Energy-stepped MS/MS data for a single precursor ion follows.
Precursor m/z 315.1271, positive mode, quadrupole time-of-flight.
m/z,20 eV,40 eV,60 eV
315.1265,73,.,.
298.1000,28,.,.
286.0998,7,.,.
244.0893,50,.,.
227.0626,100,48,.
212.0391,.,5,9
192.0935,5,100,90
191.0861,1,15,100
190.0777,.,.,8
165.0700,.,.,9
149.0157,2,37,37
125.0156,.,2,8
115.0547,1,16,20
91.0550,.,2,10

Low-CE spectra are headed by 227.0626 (C15H12Cl+); high-CE spectra are headed by 191.0861 (C15H11+).
Adduct	[M+H]+
Fragments	298.1000 C18H17ClNO+, 244.0893 C15H15ClN+, 227.0626 C15H12Cl+, 192.0935 C15H12+, 191.0861 C15H11+, 149.0157 C9H6Cl+, 115.0547 C9H7+, 91.0550 C7H7+
Formula	C18H19ClN2O
Smiles	NCCC(=O)N1Cc2cc(Cl)ccc2CC1c1ccccc1
Name	3-amino-1-(7-chloro-3-phenyl-1,2,3,4-tetrahydroisoquinolin-2-yl)propan-1-one
